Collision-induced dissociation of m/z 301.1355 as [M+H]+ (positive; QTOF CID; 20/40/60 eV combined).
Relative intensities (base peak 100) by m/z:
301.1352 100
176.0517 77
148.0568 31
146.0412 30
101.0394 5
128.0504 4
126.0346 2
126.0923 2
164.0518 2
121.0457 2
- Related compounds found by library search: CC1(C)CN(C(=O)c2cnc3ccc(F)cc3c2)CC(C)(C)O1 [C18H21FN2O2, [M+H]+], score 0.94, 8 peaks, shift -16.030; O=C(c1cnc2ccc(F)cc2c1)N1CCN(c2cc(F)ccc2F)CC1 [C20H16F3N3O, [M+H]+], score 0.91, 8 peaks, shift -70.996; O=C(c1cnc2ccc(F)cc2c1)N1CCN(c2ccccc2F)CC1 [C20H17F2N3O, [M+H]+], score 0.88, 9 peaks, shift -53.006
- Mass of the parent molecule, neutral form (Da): 300.1274
- Which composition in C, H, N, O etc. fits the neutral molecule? C17H17FN2O2
- The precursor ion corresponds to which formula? C17H18FN2O2+
- Write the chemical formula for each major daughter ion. 176.0517 C10H7FNO+; 148.0568 C9H7FN+; 146.0412 C9H5FN+
- Any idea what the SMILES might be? O=C(c1cnc2ccc(F)cc2c1)N1CCOC(C2CC2)C1
